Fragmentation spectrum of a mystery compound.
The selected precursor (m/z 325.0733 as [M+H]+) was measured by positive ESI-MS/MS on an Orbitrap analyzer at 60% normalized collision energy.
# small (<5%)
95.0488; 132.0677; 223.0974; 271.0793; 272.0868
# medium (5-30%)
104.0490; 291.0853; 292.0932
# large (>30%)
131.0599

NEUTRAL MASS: 324.0657
FORMULA: C14H11F3N4S
RDBE: 10
SMILES: Cc1cc(C(F)(F)F)nc(SCc2nc3ccccc3[nH]2)n1
